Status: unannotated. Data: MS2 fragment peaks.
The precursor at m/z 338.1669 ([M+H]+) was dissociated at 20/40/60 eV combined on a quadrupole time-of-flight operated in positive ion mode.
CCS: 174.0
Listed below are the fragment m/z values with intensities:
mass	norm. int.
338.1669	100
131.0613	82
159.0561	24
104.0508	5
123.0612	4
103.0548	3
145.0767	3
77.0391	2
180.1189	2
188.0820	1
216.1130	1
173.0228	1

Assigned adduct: [M+H]+. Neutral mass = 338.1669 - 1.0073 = 337.1596 Da.
37 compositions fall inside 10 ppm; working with C20H20FN3O (+1.7 ppm; RDBE 12).
Breaking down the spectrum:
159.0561 C9H7N2O+, loss of C11H14FN
123.0612 C8H8F+, loss of C12H13N3O
103.0548 C8H7+, loss of C12H14FN3O
Cleavage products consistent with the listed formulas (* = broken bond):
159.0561 *C(=O)Cc1c[nH]c2ncccc12
123.0612 *CCc1cccc(F)c1
103.0548 *CCc1cccc(*)c1
With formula C20H20FN3O, the structure that explains the spectrum is O=C(Cc1c[nH]c2ncccc12)N(CCc1cccc(F)c1)C1CC1.
